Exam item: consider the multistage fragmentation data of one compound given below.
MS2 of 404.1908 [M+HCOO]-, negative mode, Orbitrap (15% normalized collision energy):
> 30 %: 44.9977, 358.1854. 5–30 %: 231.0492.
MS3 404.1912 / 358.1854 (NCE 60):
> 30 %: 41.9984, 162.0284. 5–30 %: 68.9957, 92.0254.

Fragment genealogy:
C17H25F3N5O3-, minus CH2O2 gives C16H23F3N5O-
Proposed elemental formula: C16H24F3N5O. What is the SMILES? CC1(C)CCCN(C(=O)NCCNc2nccc(C(F)(F)F)n2)CC1.
